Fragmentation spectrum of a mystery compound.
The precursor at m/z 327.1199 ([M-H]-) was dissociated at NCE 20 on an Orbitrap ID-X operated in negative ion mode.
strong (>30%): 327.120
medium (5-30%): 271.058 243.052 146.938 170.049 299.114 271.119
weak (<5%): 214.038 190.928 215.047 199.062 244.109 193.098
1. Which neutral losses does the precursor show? C4H8 (butene) to 271.058
2. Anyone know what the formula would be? C15H16N6O3
3. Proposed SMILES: O=c1c(-n2ccnn2)c[nH]n1-c1ccc(C(=O)OC(C)(C)C)cn1
4. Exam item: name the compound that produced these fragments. IOX4
